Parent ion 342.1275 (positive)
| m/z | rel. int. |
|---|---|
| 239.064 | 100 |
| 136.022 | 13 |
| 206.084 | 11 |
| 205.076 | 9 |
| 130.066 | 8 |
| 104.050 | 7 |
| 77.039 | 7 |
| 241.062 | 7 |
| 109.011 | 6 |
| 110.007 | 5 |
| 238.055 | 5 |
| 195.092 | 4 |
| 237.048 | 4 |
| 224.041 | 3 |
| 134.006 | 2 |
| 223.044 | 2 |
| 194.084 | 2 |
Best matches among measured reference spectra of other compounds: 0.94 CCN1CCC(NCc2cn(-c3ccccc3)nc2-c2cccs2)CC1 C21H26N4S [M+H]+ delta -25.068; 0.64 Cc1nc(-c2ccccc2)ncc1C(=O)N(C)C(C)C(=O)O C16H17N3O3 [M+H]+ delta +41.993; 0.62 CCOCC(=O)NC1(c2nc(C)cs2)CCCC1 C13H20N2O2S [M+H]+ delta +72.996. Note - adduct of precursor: [M+H]+. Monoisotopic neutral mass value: 341.1198. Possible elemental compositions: C18H19N3O2S (+1.2 ppm), C13H19F4N3OS (+5.1 ppm), C11H24N3O5PS (+8.2 ppm); 62 CHNOPSFCl formulas within 10 ppm. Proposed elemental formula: C18H19N3O2S. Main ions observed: 239.064 C14H11N2S+; 238.055 C14H10N2S+; 237.048 C14H9N2S+; 77.039 C6H5+. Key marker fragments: 77.039 = phenyl. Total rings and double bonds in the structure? 11. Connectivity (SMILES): C1(O)CN(Cc2cn(-c3ccccc3)nc2-c2cccs2)CC1O. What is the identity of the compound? (3R,4S)-1-{[1-phenyl-3-(thiophen-2-yl)-1H-pyrazol-4-yl]methyl}pyrrolidine-3,4-diol. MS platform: Bruker timsTOF Pro 2. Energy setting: stepped 20/40/60 eV. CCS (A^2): 182.9.
